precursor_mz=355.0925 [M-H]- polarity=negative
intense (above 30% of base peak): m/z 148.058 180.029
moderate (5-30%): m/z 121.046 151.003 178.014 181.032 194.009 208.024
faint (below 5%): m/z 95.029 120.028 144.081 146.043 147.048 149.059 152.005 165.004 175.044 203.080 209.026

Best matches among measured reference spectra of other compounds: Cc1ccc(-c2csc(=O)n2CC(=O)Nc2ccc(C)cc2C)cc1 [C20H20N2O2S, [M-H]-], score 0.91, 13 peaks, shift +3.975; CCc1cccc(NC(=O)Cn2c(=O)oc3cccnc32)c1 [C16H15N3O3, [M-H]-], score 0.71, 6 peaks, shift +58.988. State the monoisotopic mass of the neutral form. 356.0995. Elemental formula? C19H17FN2O2S. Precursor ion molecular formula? C19H16FN2O2S-. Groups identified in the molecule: amide, benzene ring, thiazole, aryl fluoride. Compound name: N-(4-ethylphenyl)-2-[4-(3-fluorophenyl)-2-oxo-2,3-dihydro-1,3-thiazol-3-yl]acetamide. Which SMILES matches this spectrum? CCc1ccc(NC(=O)Cn2c(-c3cccc(F)c3)csc2=O)cc1. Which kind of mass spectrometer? Bruker timsTOF Pro 2. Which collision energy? 40 eV. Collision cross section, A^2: 188.5.
